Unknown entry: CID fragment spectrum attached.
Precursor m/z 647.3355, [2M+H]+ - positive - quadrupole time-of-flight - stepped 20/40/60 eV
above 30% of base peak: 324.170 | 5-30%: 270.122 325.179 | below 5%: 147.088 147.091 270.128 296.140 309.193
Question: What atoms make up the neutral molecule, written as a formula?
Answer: C19H21N3O2
Question: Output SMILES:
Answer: O=C(c1ccnc(OC2CCC2)c1)N1CCCC1c1ccncc1
